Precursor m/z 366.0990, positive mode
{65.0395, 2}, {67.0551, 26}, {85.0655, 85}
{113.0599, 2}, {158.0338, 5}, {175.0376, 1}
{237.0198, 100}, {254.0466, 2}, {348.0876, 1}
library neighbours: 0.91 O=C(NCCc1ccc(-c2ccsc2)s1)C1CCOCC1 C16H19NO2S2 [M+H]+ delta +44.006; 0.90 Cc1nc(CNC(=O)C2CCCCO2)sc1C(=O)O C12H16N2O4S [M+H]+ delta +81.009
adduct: [M+H]+
formula: C15H18F3NO4S
fragments: 237.0198 C9H8F3O2S+, 85.0655 C5H9O+, 67.0551 C5H7+
groups: amide; sulfone; benzene ring; trifluoromethyl
smiles: CS(=O)(=O)c1cc(CNC(=O)C2CCOCC2)cc(C(F)(F)F)c1
instrument: Bruker timsTOF Pro 2
collision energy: 40 eV
ccs: 182.7
